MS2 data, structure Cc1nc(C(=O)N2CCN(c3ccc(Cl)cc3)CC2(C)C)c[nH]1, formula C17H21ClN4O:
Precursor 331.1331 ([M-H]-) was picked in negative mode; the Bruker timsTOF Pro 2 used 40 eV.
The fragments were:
81.0453 = 999, 106.0416 = 130, 108.0317 = 143, 126.9928 = 162, 127.0174 = 21, 135.0566 = 26, 148.0515 = 191, 150.0677 = 797, 155.0595 = 290, 180.0572 = 469, 191.0388 = 95, 192.1150 = 68, 223.1004 = 339, 230.0446 = 99, 331.1330 = 34
